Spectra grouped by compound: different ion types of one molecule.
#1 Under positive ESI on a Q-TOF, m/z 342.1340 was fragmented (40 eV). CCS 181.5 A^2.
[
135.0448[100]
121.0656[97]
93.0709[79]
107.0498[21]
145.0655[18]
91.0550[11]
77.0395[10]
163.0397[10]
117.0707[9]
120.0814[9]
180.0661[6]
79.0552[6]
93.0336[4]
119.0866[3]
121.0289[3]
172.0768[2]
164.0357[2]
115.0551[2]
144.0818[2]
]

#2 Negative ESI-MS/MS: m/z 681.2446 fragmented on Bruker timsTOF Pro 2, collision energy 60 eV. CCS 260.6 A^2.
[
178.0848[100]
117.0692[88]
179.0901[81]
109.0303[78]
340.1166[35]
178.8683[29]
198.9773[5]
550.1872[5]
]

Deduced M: 341.1267 from 342.1340 as [M+H]+; 341.1259 from 681.2446 as [2M-H]-.
FORMULA	C19H19NO5
FRAGMENTS	from the [M+H]+ precursor, 145.0655 C10H9O+; 135.0448 C8H7O2+; 121.0656 C8H9O+; 107.0498 C7H7O+; 93.0709 C7H9+
SMILES	Cc1cccc(C(CC(=O)O)NC(=O)C2COc3ccccc3O2)c1
NAME	3-[(2,3-dihydro-1,4-benzodioxin-2-yl)formamido]-3-(3-methylphenyl)propanoic acid
